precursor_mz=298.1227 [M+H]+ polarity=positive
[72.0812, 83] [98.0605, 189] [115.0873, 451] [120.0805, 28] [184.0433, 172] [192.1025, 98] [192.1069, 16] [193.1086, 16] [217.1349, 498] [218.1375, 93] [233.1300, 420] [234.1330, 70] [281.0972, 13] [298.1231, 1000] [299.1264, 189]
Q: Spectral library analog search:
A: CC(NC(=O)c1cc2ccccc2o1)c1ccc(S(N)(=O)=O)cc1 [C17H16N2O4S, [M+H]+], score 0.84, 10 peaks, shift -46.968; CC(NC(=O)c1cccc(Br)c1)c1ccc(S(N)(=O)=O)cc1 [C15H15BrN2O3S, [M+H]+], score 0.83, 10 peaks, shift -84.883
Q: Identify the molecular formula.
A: C13H19N3O3S
Q: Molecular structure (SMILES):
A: c1(S(N)(=O)=O)ccc(C(C)NC(=O)N2CCCC2)cc1
Q: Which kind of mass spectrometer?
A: Bruker timsTOF Pro 2
Q: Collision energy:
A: 20 eV
Q: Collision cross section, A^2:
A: 174.4
